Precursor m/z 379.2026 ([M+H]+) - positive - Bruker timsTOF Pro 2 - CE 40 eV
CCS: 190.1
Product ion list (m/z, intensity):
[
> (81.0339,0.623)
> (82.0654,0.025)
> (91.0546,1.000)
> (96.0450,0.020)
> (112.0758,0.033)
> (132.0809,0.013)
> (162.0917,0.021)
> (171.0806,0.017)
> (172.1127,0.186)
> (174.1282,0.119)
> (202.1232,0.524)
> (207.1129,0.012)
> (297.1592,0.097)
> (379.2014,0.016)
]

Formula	C23H26N2O3
Smiles	O=C(C1CCN(Cc2ccccc2)CC1)N(Cc1ccco1)Cc1ccco1
